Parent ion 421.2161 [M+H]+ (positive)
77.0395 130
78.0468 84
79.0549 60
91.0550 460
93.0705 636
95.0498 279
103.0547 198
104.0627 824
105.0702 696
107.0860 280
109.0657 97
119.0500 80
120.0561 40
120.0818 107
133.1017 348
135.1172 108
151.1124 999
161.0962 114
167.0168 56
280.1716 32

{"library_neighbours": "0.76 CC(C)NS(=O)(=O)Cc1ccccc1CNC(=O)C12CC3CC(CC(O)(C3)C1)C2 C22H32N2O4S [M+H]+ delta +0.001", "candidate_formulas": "C20H26F2N6O2 (+0.7 ppm), C22H32N2O4S (+1.3 ppm), C17H32F4N2O3S (+4.4 ppm), C18H36Cl2F2N2O2 (-8.0 ppm); 111 CHNOPSFCl formulas within 10 ppm", "formula": "C22H32N2O4S", "fragments": "151.1124 C10H15O+, 133.1017 C10H13+, 107.0860 C8H11+, 105.0702 C8H9+, 104.0627 C8H8+, 95.0498 C6H7O+, 93.0705 C7H9+, 91.0550 C7H7+", "rdbe": "8", "smiles": "CC(C)NS(=O)(=O)Cc1ccc(CNC(=O)C23CC4CC(CC(O)(C4)C2)C3)cc1", "instrument": "Bruker timsTOF Pro 2", "collision_energy": "60 eV", "ccs": "208.5"}
